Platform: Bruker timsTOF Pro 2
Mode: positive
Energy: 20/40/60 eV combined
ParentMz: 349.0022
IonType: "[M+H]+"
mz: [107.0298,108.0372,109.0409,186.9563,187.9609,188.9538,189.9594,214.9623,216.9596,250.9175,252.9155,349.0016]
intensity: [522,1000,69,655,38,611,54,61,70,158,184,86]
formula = C12H14BrFN2O2S
fragments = 250.9175 C7H5BrFO2S+; 186.9563 C7H5BrF+; 108.0372 C7H5F+; 107.0298 C7H4F+
rdbe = 6
smiles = Cc1cc(F)c(Br)cc1S(=O)(=O)N(C)C(C)CC#N
